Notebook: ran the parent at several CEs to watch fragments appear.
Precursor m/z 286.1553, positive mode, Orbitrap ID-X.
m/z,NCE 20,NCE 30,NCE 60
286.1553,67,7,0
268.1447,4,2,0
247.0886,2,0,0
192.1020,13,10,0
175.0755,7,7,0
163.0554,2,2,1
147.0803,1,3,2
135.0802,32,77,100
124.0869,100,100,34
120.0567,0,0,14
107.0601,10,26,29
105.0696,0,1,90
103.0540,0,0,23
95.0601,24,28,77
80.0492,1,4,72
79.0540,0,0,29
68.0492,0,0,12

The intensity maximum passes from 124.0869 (C6H10N3+) at low energy to 135.0802 (C9H11O+) at high energy.
Q: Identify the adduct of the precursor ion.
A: [M+H]+
Q: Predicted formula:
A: C16H19N3O2
Q: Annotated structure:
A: COc1cccc(C(C)C(=O)N2CCc3[nH]ncc3C2)c1
Q: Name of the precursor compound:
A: 2-(3-methoxyphenyl)-1-{1H,4H,5H,6H,7H-pyrazolo[4,3-c]pyridin-5-yl}propan-1-one
